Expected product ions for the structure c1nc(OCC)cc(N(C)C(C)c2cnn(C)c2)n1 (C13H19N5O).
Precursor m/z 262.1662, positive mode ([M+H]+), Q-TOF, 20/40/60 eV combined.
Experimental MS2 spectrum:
82.0291 42
82.0659 3
109.0764 49
126.0667 65
154.0980 100
262.1663 5
